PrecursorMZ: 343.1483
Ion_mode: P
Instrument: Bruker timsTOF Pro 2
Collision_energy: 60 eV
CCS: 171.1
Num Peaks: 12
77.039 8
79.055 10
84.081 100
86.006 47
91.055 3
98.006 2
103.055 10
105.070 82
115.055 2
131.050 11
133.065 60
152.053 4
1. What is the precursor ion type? [M+H]+
2. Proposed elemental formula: C19H22N2O2S
3. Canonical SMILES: O=C(CC1CCOc2ccccc21)N1CCCCC1c1nccs1
